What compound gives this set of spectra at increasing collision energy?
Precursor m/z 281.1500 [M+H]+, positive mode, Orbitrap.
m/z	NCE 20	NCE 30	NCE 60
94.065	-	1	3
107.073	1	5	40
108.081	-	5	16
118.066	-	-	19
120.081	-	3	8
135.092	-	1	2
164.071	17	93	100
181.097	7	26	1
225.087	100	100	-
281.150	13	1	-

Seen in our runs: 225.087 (C10H13N2O4+) tops the low-energy scan, 164.071 (C9H10NO2+) tops the high-energy scan.
1. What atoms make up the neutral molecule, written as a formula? C14H20N2O4
2. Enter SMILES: Cc1cc(CC(NC(=O)OC(C)(C)C)C(=O)O)ccn1
